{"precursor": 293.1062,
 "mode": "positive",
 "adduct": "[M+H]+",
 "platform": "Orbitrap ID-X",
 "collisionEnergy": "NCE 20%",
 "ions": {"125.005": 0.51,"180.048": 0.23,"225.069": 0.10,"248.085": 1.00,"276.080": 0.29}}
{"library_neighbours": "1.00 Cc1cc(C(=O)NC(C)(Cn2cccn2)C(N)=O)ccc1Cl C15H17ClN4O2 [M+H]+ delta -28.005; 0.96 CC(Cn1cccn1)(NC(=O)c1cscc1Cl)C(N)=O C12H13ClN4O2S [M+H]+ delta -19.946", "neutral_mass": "292.0994", "formula": "C13H16N4O2S", "neutral_losses": "H3N (ammonia) to 276.080; CH3NO (formamide (or NH3 + CO)) to 248.085", "smiles": "c1cnn(CC(C)(NC(=O)c2cc(C)cs2)C(N)=O)c1"}
